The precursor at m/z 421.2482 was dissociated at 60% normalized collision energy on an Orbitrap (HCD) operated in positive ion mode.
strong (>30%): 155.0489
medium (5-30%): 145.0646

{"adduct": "[M+H]+", "formula": "C26H32N2O3", "fragments": "155.0489 C11H7O+; 145.0646 C10H9O+", "smiles": "O=C(C1CC2CCCCC2N1C(=O)c1ccc2ccccc2c1)N1CCCC(O)CC1"}
